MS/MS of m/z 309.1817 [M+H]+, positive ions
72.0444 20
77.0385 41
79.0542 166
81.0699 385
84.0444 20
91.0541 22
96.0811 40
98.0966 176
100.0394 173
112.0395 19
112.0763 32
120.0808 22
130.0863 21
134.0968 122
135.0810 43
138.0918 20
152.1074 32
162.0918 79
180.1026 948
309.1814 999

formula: C16H24N2O4
groups: carboxylic acid; amide; pyrrolidine
smiles: CC1CN(C(=O)CCc2ncc(C(C)(C)C)o2)CC1C(=O)O
instrument: Bruker timsTOF Pro 2
collision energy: stepped 20/40/60 eV
ccs: 180.2
